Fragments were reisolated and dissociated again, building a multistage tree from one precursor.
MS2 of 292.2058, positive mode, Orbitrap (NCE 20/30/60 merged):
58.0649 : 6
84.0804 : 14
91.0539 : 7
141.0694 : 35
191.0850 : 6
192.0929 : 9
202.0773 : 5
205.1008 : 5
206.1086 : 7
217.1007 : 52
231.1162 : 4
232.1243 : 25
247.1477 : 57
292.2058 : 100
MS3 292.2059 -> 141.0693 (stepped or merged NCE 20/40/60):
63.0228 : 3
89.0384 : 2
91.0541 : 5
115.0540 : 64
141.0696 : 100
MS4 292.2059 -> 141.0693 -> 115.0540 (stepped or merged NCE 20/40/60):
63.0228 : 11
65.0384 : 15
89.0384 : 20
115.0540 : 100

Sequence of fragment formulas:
C21H26N+ -(C10H17N)-> C11H9+ -(C2H2)-> C9H7+
Which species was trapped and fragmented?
[M+H]+
Molecular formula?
C21H25N
Output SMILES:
CN(C)CCC=C1c2ccccc2C(C)(C)c2ccccc21
What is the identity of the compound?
Melitracen
